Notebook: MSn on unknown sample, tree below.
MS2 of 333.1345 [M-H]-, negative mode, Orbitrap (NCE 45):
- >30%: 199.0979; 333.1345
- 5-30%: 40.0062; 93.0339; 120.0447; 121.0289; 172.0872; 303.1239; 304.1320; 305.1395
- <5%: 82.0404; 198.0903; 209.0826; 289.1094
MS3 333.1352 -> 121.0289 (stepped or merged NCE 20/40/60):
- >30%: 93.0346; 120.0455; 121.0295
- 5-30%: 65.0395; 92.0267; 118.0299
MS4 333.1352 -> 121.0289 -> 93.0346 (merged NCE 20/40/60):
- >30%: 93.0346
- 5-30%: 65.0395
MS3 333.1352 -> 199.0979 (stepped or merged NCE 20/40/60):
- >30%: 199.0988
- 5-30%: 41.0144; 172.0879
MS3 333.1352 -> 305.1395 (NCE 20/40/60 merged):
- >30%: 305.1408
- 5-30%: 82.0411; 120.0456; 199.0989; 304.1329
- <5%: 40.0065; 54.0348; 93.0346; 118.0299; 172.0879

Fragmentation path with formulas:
C19H17N4O2- -(C12H12N4)-> C7H5O2- -(CO)-> C6H5O-
C19H17N4O2- -(C8H6O2)-> C11H11N4-
C19H17N4O2- -(CO)-> C18H17N4O-
What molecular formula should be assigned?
C19H18N4O2
Best-matching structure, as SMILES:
Cc1ccc(-c2nnc(C)c(NCc3ccc4c(c3)OCO4)n2)cc1
Name:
N-[(2H-1,3-BENZODIOXOL-5-YL)METHYL]-6-METHYL-3-(4-METHYLPHENYL)-1,2,4-TRIAZIN-5-AMINE
